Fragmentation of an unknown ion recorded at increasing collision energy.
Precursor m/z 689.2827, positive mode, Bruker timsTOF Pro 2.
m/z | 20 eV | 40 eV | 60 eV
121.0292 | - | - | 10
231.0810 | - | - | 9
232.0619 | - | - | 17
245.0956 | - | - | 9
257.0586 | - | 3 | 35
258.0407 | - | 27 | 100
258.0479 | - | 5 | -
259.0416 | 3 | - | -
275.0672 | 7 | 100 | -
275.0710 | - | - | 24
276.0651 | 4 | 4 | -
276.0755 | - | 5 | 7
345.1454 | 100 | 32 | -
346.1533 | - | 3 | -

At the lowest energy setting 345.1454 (C18H21N2O5+) is the base peak; at the highest, 258.0407 (C13H8NO5+) is.
{"adduct": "[2M+H]+", "fragments": "345.1454 C18H21N2O5+, 275.0672 C13H11N2O5+, 258.0407 C13H8NO5+, 232.0619 C12H10NO4+", "formula": "C18H20N2O5", "smiles": "C(C)(C)(CC)NC(=O)c1ccc(NC(=O)c2ccc(C(=O)O)o2)cc1"}
